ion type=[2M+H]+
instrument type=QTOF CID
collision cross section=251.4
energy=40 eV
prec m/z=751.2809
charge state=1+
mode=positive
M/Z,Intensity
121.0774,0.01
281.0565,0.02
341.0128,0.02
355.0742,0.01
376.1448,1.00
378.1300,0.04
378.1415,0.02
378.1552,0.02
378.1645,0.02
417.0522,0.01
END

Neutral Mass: 375.1365
Formula: C17H21N5O3S
Groups: sulfonamide, benzene ring, imidazole
Smiles: Cn1c(=O)n(C)c2cc(S(=O)(=O)NCC3CCc4nccn4C3)ccc21
